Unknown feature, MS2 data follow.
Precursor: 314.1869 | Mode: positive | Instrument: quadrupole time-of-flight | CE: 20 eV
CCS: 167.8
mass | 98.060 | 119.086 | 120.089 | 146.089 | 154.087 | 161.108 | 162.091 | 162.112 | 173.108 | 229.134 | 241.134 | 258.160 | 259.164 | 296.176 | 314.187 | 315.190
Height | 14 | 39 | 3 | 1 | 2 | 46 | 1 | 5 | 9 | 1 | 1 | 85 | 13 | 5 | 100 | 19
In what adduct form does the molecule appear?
[M+H]+
State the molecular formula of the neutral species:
C18H23N3O2
Give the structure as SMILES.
CCC(=O)N1CCC(c2nc(Cc3cc(C)cc(C)c3)no2)C1
